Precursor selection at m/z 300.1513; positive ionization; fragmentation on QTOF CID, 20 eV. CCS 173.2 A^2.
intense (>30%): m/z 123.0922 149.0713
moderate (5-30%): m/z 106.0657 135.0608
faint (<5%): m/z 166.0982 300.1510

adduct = [M+H]+
candidate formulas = C19H22ClN (-0.2 ppm), C17H18FN3O (+2.1 ppm), C7H19F2N9S (-4.0 ppm), C20H17N3 (+5.9 ppm), C10H15F2N9 (+7.3 ppm); 25 CHNOPSFCl formulas within 10 ppm
formula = C17H18FN3O
fragments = 149.0713 C8H9N2O+; 123.0922 C7H11N2+; 106.0657 C7H8N+
smiles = Cc1ccc(CNC(=O)NC2CCc3ccc(F)cc32)nc1
name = 3-(6-fluoro-2,3-dihydro-1H-inden-1-yl)-1-[(5-methylpyridin-2-yl)methyl]urea
